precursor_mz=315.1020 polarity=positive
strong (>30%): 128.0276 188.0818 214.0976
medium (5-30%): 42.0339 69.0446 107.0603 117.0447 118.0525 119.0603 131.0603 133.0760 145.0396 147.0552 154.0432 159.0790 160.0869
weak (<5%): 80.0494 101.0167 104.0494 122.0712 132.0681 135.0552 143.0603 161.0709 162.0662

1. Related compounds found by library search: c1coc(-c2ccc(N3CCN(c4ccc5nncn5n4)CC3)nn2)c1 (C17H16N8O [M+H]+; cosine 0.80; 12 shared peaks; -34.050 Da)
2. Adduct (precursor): [M+H]+
3. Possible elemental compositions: C14H14N6OS (-0.8 ppm), C12H24FO2PS2 (+2.5 ppm), C9H14F4N6S (+3.3 ppm), C11H15FN6O2S (-4.5 ppm); 30 CHNOPSFCl formulas within 5 ppm
4. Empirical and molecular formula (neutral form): C14H14N6OS
5. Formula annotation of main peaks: 214.0976 C12H12N3O+, 188.0818 C10H10N3O+, 128.0276 C4H6N3S+
6. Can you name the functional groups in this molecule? piperazine; furan
7. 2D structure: c1coc(-c2ccc(N3CCN(c4nncs4)CC3)nn2)c1
8. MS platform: Orbitrap ID-X
9. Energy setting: NCE 60
